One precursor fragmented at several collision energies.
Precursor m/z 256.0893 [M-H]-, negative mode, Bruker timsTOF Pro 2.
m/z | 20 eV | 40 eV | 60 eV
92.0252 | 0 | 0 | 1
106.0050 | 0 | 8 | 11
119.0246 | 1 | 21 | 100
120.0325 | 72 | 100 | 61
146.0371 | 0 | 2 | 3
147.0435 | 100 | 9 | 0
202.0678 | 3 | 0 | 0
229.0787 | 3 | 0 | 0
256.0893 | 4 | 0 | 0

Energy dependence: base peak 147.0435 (C7H5N3O-) at low CE -> 119.0246 (C6H3N2O-) at high CE.
{"fragments": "147.0435 C7H5N3O-; 120.0325 C6H4N2O-; 119.0246 C6H3N2O-; 106.0050 C4N3O-", "formula": "C14H12FN3O", "smiles": "C=C(C)c1nc(C#N)c(NCc2ccc(F)cc2)o1", "name": "5-{[(4-fluorophenyl)methyl]amino}-2-(prop-1-en-2-yl)-1,3-oxazole-4-carbonitrile"}
